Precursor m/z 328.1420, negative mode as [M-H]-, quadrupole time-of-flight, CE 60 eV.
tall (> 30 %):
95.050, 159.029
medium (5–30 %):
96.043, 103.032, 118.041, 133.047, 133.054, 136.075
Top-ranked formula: C16H19N5O3
Molecular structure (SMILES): CCc1ccc(C(COC)NC(=O)Nc2nnc3ccccn23)o1
